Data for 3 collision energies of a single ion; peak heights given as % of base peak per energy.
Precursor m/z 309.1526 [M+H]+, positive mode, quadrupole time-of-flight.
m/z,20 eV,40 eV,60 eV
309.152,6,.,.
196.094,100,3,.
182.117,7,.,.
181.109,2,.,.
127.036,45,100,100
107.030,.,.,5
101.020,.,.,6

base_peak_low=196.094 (C11H12F2N+); base_peak_high=127.036 (C7H5F2+)
Formula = C15H18F2N4O
Smiles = CN(C)c1noc(CN(Cc2ccc(F)cc2F)C2CC2)n1
